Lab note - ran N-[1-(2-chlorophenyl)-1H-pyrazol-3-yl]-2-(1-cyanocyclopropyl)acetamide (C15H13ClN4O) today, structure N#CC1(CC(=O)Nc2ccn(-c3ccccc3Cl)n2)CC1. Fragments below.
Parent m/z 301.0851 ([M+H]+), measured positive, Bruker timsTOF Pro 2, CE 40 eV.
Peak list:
80.050 / 44 = C5H6N+; 117.057 / 22; 119.062 / 15; 131.061 / 21; 132.069 / 24; 142.053 / 57 = C9H6N2+; 158.072 / 18; 159.079 / 23; 177.022 / 41 = C9H6ClN2+; 193.041 / 21
194.049 / 70 = C9H9ClN3+; 195.043 / 20; 204.033 / 100 = C10H7ClN3+; 217.041 / 22; 220.028 / 18 = C10H7ClN3O+; 242.049 / 32 = C13H9ClN3+; 256.064 / 41 = C14H11ClN3+; 283.075 / 30 = C15H12ClN4+
Ion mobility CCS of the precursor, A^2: 168.7
